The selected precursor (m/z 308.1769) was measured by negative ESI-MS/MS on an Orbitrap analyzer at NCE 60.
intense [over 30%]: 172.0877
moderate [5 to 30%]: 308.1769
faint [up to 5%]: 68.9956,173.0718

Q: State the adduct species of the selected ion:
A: [M-H]-
Q: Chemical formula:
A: C19H23N3O
Q: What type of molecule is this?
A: Diazanaphthalenes / Benzodiazines
Q: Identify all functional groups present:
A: amide, benzene ring
Q: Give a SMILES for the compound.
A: Cc1nc2ccc(NC(=O)CC3CC4CCC3C4)cc2nc1C
